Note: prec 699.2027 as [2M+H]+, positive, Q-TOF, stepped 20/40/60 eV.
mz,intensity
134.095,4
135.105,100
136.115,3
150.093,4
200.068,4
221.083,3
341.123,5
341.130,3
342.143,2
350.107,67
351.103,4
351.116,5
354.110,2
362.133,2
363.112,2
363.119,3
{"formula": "C17H19NO5S", "fragments": "350.107 C17H20NO5S+; 135.105 C9H13N+; 134.095 C9H12N+", "smiles": "Cc1cc(C)cc(N(C)S(=O)(=O)c2ccc(OCC(=O)O)cc2)c1"}
